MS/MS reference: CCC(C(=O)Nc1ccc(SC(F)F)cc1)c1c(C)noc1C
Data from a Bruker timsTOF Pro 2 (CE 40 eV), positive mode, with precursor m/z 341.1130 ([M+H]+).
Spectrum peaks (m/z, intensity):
DOMINANT: [96.0814 [C6H10N+], 124.0219 [C6H6NS+], 136.0221 [C7H6NS+], 138.0919, 156.0283 [C7H7FNS+], 174.0190 [C7H6F2NS+]]
INTERMEDIATE: [79.0551, 81.0580 [C5H7N+], 81.0709, 98.0970 [C6H12N+], 124.0760 [C7H10NO+]]
